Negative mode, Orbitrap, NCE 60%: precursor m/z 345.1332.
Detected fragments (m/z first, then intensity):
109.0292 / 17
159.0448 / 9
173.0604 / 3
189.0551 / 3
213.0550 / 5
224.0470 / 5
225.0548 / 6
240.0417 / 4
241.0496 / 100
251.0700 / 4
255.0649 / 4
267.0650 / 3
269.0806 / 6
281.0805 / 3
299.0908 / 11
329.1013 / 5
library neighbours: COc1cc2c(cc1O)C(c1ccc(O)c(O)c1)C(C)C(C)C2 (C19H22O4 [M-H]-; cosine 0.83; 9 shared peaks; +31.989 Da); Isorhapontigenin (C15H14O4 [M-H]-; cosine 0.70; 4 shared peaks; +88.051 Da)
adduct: [M-H]-
formula: C19H22O6
fragments: 299.0908 C17H15O5-; 241.0496 C14H9O4-; 109.0292 C6H5O2-
class: Aryltetralin lignans / 9,9p-dihydroxyaryltetralin lignans
groups: phenol, alcohol, methoxy, benzene ring
name: Isotaxiresinol
smiles: COc1cc2c(cc1O)C(c1ccc(O)c(O)c1)C(CO)C(CO)C2
main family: Taxaceae
